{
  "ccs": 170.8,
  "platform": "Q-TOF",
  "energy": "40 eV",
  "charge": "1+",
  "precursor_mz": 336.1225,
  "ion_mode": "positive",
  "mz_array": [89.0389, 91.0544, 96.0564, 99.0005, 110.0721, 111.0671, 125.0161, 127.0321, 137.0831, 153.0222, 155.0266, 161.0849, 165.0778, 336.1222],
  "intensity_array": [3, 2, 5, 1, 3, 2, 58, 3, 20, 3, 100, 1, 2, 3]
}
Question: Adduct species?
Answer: [M+H]+
Question: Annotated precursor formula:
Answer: C15H19ClN5O2+
Question: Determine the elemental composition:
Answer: C15H18ClN5O2
Question: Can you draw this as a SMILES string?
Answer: COc1cc(Cl)ccc1CNC(=O)C1Cn2c(C)nnc2CN1
